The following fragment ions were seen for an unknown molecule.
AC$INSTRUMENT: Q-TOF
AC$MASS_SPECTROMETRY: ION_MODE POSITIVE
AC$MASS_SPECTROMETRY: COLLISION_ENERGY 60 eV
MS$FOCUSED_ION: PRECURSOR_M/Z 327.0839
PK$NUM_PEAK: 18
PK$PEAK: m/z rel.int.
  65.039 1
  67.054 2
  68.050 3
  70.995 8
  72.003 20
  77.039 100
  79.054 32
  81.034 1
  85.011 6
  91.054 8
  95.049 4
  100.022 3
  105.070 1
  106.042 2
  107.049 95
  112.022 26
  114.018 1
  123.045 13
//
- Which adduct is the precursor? [M+H]+
- What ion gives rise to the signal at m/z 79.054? C6H7+
- Neutral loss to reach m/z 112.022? C9H13NO3S
- What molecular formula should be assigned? C14H18N2O3S2
- Best-matching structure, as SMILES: CCOc1ccc(S(=O)(=O)NCc2nc(C)cs2)c(C)c1
